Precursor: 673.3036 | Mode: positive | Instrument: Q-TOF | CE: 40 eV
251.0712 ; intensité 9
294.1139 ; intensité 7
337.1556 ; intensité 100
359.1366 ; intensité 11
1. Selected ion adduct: [2M+H]+
2. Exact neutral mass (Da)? 336.1474
3. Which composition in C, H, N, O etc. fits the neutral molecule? C20H20N2O3
4. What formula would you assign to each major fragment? 337.1556 C20H21N2O3+, 294.1139 C18H16NO3+, 251.0712 C16H11O3+
5. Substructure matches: amide, methoxy, secondary amine, benzene ring, piperazine, furan
6. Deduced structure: COc1ccccc1-c1cccc2cc(C(=O)N3CCNCC3)oc12
